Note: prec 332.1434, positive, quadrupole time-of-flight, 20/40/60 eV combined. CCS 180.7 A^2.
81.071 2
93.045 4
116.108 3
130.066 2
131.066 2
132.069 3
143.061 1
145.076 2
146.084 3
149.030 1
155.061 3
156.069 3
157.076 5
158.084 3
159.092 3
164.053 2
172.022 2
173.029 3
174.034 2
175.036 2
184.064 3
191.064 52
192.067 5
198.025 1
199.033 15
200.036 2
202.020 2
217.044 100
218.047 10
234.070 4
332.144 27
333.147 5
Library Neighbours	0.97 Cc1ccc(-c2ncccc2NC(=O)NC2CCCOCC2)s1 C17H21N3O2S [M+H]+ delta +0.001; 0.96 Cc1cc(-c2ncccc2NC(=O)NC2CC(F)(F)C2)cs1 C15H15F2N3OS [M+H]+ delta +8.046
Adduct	[M+H]+
Formula	C17H21N3O2S
Precursor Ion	C17H22N3O2S+
Smiles	Cc1cc(-c2ncccc2NC(=O)NC2(CO)CCCC2)cs1
Name	3-[1-(hydroxymethyl)cyclopentyl]-1-[2-(5-methylthiophen-3-yl)pyridin-3-yl]urea
